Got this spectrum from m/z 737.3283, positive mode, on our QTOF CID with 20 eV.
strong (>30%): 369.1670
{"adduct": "[2M+H]+", "formula": "C18H20N6O3", "fragments": "369.1670 C18H21N6O3+"}
